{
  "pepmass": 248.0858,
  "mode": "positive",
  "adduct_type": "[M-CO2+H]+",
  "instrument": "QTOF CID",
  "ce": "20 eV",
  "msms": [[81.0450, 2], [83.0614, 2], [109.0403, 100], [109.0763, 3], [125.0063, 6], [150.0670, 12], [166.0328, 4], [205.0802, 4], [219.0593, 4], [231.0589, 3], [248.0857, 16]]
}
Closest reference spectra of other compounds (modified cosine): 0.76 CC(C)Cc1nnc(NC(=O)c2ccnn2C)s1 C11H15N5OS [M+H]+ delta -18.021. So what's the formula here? C13H13N3O3S. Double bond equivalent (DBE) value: 9. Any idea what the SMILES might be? O=S(C)(=O)N(Cc1cc(C)no1)c1ccc(C#N)cc1.
